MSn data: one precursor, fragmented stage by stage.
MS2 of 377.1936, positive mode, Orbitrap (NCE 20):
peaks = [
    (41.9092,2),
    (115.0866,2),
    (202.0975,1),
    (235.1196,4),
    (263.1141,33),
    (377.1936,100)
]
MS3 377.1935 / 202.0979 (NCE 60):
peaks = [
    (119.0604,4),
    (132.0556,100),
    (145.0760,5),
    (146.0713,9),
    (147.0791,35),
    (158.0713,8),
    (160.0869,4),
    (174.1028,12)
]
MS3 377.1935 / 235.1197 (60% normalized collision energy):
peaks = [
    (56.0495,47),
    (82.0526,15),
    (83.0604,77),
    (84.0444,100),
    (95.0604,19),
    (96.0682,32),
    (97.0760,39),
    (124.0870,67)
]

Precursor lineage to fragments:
C17H25N6O4+, minus C6H13N3O3 gives C11H12N3O+
C17H25N6O4+, minus C6H10N2O2 gives C11H15N4O2+
Question: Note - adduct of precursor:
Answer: [M+H]+
Question: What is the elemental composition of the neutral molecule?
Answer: C17H24N6O4
Question: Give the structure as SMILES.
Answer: Cn1cncc1CC(NC(=O)C1CCC(=O)N1)C(=O)N1CCCC1C(N)=O
